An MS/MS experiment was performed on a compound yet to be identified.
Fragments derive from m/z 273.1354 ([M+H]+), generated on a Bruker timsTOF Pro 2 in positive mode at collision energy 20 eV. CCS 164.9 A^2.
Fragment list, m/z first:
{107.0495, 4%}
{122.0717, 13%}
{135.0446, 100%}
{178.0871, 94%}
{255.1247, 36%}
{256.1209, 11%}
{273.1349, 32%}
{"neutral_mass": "272.1273", "precursor_ion": "C14H17N4O2+", "fragments": "255.1247 C14H15N4O+, 178.0871 C10H12NO2+, 135.0446 C8H7O2+", "formula": "C14H16N4O2", "smiles": "O(C)c1cccc(C(=O)NCCNc2cnccn2)c1"}
